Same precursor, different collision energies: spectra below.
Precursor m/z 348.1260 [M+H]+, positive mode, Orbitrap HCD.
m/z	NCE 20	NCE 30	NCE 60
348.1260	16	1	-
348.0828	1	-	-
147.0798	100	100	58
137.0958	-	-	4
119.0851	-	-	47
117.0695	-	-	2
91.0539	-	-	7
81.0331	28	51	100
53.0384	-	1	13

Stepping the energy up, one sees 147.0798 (C10H11O+) lose its lead to 81.0331 (C5H5O+).
Formula: C18H21NO4S
Smiles: Cc1cc(C)c(C(=O)N2CC(S(=O)(=O)Cc3ccco3)C2)c(C)c1
